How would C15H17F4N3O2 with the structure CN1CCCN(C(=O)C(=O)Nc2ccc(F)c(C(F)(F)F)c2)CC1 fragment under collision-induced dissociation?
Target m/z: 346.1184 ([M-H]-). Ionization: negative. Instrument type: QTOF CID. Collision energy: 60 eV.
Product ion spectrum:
- 88.020=25 C6H2N-
- 92.995=28
- 98.003=507
- 104.996=43
- 118.009=51 C7HFN-
- 136.000=916
- 138.016=55 C7H2F2N-
- 140.997=33
- 151.013=22
- 151.018=46
- 152.022=24
- 156.007=340 C7HF3N-
- 161.001=23 C7HF4-
- 163.995=286
- 178.029=733 C7H4F4N-
- 184.002=999 C8HF3NO-
- 204.007=861 C8H2F4NO-
- 205.017=36
CCS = 188.3
